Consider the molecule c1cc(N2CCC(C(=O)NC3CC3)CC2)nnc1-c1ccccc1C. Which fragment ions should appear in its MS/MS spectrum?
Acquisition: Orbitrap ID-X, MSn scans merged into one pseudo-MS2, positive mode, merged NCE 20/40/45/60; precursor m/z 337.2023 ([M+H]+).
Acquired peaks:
+++ > 30 %	337.2018 / 280.1445 / 252.1495 / 198.1025
++ 5–30 %	224.1183 / 169.0760 / 142.0650 / 130.0650 / 115.0541 / 91.0541 / 65.0385
+ ≤ 5 %	250.1339
